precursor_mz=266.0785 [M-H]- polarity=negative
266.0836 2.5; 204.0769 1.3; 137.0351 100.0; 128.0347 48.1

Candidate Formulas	C17H11F2N (-0.7 ppm), C11H13N3O5 (+1.0 ppm), C12H17N3S2 (-2.3 ppm), C12H9N7O (-4.0 ppm); 11 CHNOPSFCl formulas within 5 ppm
Formula	C11H13N3O5
Groups	carboxylic acid; amide; primary amine; nitro; benzene ring
Smiles	NC(CCC(=O)Nc1ccc([N+](=O)[O-])cc1)C(=O)O
Instrument	Orbitrap ID-X
Collision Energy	NCE 30
